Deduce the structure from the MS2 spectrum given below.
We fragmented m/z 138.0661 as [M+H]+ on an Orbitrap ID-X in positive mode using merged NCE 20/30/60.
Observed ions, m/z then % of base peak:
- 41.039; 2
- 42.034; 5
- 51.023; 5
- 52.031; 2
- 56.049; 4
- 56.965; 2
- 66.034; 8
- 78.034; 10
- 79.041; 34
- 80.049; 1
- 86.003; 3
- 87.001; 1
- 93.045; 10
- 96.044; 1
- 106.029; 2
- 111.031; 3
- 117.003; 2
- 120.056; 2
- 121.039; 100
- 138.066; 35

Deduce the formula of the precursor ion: C6H8N3O+
Composition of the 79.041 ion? C5H5N+
From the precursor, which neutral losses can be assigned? H3N (ammonia) to 121.039; CH3NO (formamide (or NH3 + CO)) to 93.045
State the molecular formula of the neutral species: C6H7N3O
Name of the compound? isoniazid
Candidate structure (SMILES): NNC(=O)c1ccncc1
